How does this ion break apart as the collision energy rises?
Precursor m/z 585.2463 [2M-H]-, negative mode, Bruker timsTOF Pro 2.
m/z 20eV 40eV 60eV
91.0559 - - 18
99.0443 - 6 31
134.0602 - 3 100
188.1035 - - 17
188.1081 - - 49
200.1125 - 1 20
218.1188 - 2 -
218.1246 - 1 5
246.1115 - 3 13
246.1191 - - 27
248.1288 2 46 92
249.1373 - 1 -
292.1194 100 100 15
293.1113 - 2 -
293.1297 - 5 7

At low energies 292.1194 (C15H18NO5-) dominates the spectrum; 134.0602 (C8H8NO-) does so at high energies.
{"fragments": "292.1194 C15H18NO5-, 248.1288 C14H18NO3-, 246.1115 C14H16NO3-, 188.1081 C12H14NO-, 134.0602 C8H8NO-, 99.0443 C5H7O2-, 91.0559 C7H7-", "formula": "C15H19NO5", "smiles": "Cc1c(C(=O)O)cccc1C(=O)NCC1(CO)CCOC1"}
